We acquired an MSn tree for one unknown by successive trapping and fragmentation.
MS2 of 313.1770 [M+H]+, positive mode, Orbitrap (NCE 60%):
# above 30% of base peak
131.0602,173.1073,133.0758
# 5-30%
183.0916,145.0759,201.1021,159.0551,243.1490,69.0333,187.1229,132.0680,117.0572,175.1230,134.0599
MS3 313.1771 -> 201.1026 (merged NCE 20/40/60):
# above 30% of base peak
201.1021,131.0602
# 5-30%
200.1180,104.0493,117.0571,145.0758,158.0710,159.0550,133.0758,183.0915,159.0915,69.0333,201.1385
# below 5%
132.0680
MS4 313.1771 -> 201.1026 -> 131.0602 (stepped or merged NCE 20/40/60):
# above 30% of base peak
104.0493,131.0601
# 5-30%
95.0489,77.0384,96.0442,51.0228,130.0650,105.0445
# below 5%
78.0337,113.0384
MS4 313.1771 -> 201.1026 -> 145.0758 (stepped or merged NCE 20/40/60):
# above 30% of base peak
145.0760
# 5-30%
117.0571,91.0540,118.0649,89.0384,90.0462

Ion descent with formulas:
C16H21N6O+ -(C4H8N4)-> C12H13N2O+ -(C4H6O)-> C8H7N2+
C16H21N6O+ -(C4H8N4)-> C12H13N2O+ -(C3H4O)-> C9H9N2+
FORMULA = C16H20N6O
SMILES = CC(C)n1ccc2c(NC(=O)CCCn3cnnn3)cccc21
